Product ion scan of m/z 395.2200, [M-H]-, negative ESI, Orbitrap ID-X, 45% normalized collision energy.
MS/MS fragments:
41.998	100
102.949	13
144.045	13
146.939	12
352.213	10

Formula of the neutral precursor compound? C21H28N6O2. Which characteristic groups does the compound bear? amide, aniline nitrogen, pyridine, piperidine, pyrazole. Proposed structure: NC(=O)c1cc(C2CCCN(C(=O)c3ccc(N4CCCCCC4)nc3)C2)[nH]n1.
